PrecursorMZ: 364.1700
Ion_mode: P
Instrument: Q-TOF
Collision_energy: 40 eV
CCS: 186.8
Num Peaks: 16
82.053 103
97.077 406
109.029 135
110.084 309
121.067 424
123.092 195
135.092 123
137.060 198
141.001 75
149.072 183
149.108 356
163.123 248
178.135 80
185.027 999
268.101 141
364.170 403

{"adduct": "[M+H]+", "formula": "C18H25N3O3S", "smiles": "CCOc1ccc(S(=O)(=O)N2CCCCC2c2nccn2CC)cc1"}
